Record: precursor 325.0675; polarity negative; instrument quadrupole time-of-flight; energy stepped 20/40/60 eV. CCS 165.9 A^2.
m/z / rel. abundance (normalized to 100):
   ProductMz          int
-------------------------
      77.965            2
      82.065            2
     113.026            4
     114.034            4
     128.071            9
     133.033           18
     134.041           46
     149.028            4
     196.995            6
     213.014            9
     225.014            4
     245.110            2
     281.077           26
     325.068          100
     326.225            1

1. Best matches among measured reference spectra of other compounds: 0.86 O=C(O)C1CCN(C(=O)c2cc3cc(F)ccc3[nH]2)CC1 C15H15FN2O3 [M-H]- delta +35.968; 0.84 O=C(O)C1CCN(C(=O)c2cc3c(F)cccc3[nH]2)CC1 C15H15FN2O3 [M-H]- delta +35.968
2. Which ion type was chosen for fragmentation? [M-H]-
3. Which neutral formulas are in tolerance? C14H15FN2O4S (+3.4 ppm), C9H13F3N6O2S (-7.7 ppm), C10H17F2N4O2PS (-9.2 ppm); 89 CHNOPSFCl formulas within 10 ppm
4. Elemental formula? C14H15FN2O4S
5. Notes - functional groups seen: carboxylic acid, sulfonamide, benzene ring, indole, pyrrolidine, aryl fluoride
6. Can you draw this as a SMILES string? CC1(C(=O)O)CCN(S(=O)(=O)c2c[nH]c3cccc(F)c23)C1
